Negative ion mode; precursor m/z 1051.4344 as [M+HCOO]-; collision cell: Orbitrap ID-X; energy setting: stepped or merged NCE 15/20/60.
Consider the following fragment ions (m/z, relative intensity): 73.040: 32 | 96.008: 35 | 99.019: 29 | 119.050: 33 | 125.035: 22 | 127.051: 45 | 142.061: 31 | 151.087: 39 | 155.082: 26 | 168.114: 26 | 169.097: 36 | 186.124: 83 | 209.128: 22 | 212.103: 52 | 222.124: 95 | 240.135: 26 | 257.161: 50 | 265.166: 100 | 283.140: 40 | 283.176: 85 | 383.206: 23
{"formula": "C43H66N12O12S2", "fragments": "240.135 C11H18N3O3-; 168.114 C8H14N3O-; 73.040 C2H5N2O-", "name": "oxystin", "smiles": "CCC(C)C1NC(=O)C(Cc2ccc(O)cc2)NC(=O)C(N)CSSCC(C(=O)N2CCCC2C(=O)NC(CC(C)C)C(=O)NCC(N)=O)NC(=O)C(CC(N)=O)NC(=O)C(CCC(N)=O)NC1=O", "reported_from": "Oxystelma esculentum"}
